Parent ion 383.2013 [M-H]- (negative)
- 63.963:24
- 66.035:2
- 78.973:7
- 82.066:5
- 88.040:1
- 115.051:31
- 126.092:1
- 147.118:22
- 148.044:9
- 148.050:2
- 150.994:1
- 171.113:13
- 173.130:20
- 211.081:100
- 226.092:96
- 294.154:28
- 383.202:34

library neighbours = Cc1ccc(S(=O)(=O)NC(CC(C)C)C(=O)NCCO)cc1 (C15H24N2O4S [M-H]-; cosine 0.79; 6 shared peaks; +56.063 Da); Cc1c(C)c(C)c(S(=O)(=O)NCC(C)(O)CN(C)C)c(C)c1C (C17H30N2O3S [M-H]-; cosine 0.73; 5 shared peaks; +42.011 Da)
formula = C19H32N2O4S
precursor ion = C19H31N2O4S-
fragments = 226.092 C11H16NO2S-, 211.081 C11H15O2S-, 115.051 C4H7N2O2-
smiles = Cc1c(C)c(C)c(S(=O)(=O)NC(CC(C)C)C(=O)NCCO)c(C)c1C
instrument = Bruker timsTOF Pro 2
collision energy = 40 eV
ccs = 191.3
